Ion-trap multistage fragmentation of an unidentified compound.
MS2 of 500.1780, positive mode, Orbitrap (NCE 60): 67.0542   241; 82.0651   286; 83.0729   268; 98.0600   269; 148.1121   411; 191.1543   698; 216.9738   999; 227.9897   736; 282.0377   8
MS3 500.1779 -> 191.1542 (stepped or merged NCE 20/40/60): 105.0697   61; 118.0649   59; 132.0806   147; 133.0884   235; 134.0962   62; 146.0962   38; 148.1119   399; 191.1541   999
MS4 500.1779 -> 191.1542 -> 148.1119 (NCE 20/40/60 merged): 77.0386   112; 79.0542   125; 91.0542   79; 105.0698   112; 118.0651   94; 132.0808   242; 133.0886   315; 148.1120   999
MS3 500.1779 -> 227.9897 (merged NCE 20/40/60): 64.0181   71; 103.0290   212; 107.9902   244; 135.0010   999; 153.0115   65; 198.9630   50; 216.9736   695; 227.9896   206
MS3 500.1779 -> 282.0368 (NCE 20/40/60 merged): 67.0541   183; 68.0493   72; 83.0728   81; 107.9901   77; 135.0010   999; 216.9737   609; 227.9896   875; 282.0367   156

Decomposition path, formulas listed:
C24H30N5O3S2+ -(C12H11N3O3S2)-> C12H19N2+ -(C2H5N)-> C10H14N+
C24H30N5O3S2+ -(C17H24N2O)-> C7H6N3O2S2+
C24H30N5O3S2+ -(C13H18N2O)-> C11H12N3O2S2+
Ion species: [M+H]+. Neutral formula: C24H29N5O3S2. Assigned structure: Cc1cccc(N2CCN(C(=O)C3CCN(S(=O)(=O)c4cccc5nsnc45)CC3)CC2)c1C. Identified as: 4-({4-[4-(2,3-DIMETHYLPHENYL)PIPERAZINE-1-CARBONYL]PIPERIDIN-1-YL}SULFONYL)-2,1,3-BENZOTHIADIAZOLE.
